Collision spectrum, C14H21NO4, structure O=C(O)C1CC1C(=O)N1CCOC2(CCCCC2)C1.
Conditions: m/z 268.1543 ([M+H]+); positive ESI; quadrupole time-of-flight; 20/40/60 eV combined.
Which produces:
#ProductMz,Int.
250.1447,100
268.1551,68
138.0556,40
156.0661,23
95.0135,21
156.1388,20
95.0862,20
174.0765,17
113.0241,8
70.0296,4
67.0548,3
82.0662,3
94.0295,3
93.0705,2
110.0608,2
Ion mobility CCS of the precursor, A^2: 163.0
